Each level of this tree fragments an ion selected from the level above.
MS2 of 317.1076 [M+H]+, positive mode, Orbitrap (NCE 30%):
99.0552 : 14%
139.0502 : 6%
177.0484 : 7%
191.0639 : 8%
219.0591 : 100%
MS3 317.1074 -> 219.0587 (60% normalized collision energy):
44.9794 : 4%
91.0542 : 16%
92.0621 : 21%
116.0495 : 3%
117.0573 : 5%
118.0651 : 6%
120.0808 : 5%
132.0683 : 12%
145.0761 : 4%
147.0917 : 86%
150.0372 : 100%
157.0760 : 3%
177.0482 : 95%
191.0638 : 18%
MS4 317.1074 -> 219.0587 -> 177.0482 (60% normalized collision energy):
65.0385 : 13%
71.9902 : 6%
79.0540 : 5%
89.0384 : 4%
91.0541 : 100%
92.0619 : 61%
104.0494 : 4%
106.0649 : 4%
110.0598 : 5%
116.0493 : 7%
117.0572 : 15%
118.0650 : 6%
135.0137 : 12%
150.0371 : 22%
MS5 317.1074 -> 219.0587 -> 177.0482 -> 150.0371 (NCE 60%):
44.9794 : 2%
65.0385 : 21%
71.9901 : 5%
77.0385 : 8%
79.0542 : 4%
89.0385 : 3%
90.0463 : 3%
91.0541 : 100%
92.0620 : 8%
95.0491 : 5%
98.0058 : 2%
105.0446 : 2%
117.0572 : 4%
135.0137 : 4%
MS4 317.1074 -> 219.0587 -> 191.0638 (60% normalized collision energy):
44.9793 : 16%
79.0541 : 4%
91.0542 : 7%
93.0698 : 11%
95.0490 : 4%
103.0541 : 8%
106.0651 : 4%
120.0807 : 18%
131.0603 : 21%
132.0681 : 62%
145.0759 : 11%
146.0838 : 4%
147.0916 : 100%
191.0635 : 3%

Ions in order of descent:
C15H17N4O2S+ -(C4H6N2O)-> C11H11N2OS+ -(C2H2O)-> C9H9N2S+ -(CHN)-> C8H8NS+
C15H17N4O2S+ -(C4H6N2O)-> C11H11N2OS+ -(CO)-> C10H11N2S+
Question: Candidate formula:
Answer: C15H16N4O2S
Question: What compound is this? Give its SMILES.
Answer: O=C(CSc1nc2cc(C)c(C)cc2[nH]1)Nc1cc(C)on1
Question: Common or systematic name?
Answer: 2-[(5,6-dimethyl-1H-benzimidazol-2-yl)sulfanyl]-N-(5-methyl-1,2-oxazol-3-yl)acetamide
